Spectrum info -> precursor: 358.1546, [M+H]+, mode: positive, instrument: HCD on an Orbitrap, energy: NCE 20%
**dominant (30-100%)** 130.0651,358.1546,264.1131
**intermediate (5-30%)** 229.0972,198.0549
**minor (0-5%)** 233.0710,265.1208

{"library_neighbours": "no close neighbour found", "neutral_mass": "357.1477", "candidate_formulas": "C14H29ClFN3S2 (-0.6 ppm), C22H19N3O2 (-1.1 ppm), C9H21ClF5N7 (+1.7 ppm), C9H24ClN9O2S (+3.1 ppm), C16H30Cl2FNS (+3.7 ppm); 35 CHNOPSFCl formulas within 5 ppm", "formula": "C22H19N3O2", "smiles": "CN(Cc1cc2ccccc2[nH]1)C(=O)c1cnccc1Oc1ccccc1"}
